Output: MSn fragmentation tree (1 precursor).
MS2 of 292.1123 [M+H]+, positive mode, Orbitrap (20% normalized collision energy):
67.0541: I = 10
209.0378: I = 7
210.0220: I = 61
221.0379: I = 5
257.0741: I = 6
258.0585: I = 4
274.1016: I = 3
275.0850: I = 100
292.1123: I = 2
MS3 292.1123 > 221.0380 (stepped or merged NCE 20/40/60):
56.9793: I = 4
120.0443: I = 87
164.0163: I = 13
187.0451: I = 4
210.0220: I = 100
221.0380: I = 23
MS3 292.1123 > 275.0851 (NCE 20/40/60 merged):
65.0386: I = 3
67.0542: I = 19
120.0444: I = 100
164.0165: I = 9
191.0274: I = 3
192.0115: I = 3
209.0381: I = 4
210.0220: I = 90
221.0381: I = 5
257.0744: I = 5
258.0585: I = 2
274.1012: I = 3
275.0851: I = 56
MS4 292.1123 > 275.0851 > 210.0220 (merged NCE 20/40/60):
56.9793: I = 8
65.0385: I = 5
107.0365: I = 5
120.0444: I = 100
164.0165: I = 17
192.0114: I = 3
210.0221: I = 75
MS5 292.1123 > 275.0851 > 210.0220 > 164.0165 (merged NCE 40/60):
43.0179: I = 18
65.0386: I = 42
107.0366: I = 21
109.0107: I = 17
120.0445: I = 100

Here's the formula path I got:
C14H18N3O2S+ -(C4H9N)-> C10H9N2O2S+
C14H18N3O2S+ -(H3N)-> C14H15N2O2S+
- what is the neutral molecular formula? C14H17N3O2S
- Putative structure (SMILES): Cc1ccc(-c2nc(C(=O)NCC(N)C3CC3)cs2)o1
- Record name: N-(2-amino-2-cyclopropylethyl)-2-(5-methylfuran-2-yl)-1,3-thiazole-4-carboxamide
